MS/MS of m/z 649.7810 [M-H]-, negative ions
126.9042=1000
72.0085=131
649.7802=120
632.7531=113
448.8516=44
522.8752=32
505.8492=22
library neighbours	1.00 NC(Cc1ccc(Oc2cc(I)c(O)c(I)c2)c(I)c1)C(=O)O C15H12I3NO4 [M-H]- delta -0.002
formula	C15H12I3NO4
precursor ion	C15H11I3NO4-
fragments	632.7531 C15H8I3O4-, 522.8752 C15H11I2NO4-, 448.8516 C13H7I2O2-, 126.9042 I-, 72.0085 C2H2NO2-
neutral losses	H3N (ammonia) to 632.7531; I (an iodine radical) to 522.8752
np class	Amino acids and Peptides / Small peptides
groups	carboxylic acid, phenol, primary amine, benzene ring
smiles	NC(Cc1cc(I)c(Oc2ccc(O)c(I)c2)c(I)c1)C(=O)O
name	liothyronine
instrument	Orbitrap ID-X
collision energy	NCE 20%
